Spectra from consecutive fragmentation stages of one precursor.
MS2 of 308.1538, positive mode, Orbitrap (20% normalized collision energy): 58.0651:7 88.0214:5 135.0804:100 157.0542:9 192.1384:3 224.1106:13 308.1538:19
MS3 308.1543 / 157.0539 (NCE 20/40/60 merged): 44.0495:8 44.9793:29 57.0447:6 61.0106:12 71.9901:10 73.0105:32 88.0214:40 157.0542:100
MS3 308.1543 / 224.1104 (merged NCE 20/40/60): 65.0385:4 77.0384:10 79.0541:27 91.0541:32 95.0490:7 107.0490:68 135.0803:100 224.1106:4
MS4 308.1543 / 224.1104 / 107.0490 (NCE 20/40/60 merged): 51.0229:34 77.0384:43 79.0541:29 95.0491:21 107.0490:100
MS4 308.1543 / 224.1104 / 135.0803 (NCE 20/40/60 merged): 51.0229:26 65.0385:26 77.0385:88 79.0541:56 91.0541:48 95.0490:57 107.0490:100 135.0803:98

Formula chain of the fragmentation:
C14H22N5OS+, minus C9H13NO gives C5H9N4S+
C14H22N5OS+, minus C2H4N4 gives C12H18NOS+, minus C5H11NS gives C7H7O+
C14H22N5OS+, minus C2H4N4 gives C12H18NOS+, minus C3H7NS gives C9H11O+
- which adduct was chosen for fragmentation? [M+H]+
- Which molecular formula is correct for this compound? C14H21N5OS
- Translate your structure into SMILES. CCOc1cccc(CNCCCSc2nnnn2C)c1
